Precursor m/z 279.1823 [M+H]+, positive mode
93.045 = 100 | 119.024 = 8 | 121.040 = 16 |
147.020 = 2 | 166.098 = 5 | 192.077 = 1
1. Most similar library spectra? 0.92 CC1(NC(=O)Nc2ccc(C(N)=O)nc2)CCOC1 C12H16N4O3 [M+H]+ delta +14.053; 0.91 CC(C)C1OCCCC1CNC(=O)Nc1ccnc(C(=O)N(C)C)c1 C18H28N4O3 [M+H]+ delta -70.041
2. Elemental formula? C14H22N4O2
3. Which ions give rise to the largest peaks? 121.040 C6H5N2O+; 119.024 C6H3N2O+; 93.045 C5H5N2+
4. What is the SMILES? CCC(CC)NC(=O)Nc1cccc(C(=O)N(C)C)n1
5. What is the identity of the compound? N,N-dimethyl-6-{[(pentan-3-yl)carbamoyl]amino}pyridine-2-carboxamide
6. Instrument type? Bruker timsTOF Pro 2
7. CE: 40 eV
8. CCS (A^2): 172.6
